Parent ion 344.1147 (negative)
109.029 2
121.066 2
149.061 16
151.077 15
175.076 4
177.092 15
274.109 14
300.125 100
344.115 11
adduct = [M-H]-
formula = C18H19NO6
precursor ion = C18H18NO6-
smiles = CC(C)(C(=O)NCc1ccc(C(=O)O)o1)c1ccc2c(c1)OCCO2
name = 5-{[2-(2,3-dihydro-1,4-benzodioxin-6-yl)-2-methylpropanamido]methyl}furan-2-carboxylic acid
instrument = Bruker timsTOF Pro 2
collision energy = stepped 20/40/60 eV
ccs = 179.7
